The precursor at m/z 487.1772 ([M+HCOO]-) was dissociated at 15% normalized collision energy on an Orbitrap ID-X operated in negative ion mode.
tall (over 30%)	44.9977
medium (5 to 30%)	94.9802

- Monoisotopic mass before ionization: 442.1787
- Which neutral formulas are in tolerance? C21H26N6O3S (+0.7 ppm), C19H33Cl2FN2O4 (-2.6 ppm), C17H32Cl2F4N2O2 (+2.9 ppm); 98 CHNOPSFCl formulas within 5 ppm
- Top-ranked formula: C21H26N6O3S
- Annotated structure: COc1ccccc1S(=O)(=O)N1CCCN(c2ccc3nnc(C4CCC4)n3n2)CC1
